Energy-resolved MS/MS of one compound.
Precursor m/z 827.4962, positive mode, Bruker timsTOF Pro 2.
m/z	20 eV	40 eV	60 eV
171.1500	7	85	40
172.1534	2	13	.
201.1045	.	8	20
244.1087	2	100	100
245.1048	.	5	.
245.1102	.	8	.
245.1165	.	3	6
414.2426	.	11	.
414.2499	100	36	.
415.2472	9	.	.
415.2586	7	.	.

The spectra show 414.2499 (C22H32N5O3+) as the strongest signal at low energy, with 244.1087 (C13H14N3O2+) taking its place at high energy.
Precursor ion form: [2M+H]+
Neutral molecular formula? C22H31N5O3
Structure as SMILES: COc1cccc(C(NC(=O)N2CCN(CC3CCCO3)CC2)c2nccn2C)c1
Name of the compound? N-[(3-methoxyphenyl)(1-methyl-1H-imidazol-2-yl)methyl]-4-[(oxolan-2-yl)methyl]piperazine-1-carboxamide
